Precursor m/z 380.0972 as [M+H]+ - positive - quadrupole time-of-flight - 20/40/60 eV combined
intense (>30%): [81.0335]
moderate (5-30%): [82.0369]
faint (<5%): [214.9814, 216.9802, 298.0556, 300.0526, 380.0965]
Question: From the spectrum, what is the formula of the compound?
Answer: C17H22BrN3O2
Question: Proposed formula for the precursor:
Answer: C17H23BrN3O2+
Question: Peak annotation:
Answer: 81.0335 C5H5O+
Question: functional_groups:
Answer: amide; furan; pyrazole; aryl bromide
Question: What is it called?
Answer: 4-bromo-N-cyclopentyl-N-[(furan-2-yl)methyl]-3-(propan-2-yl)-1H-pyrazole-5-carboxamide
Question: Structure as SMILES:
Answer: CC(C)c1n[nH]c(C(=O)N(Cc2ccco2)C2CCCC2)c1Br
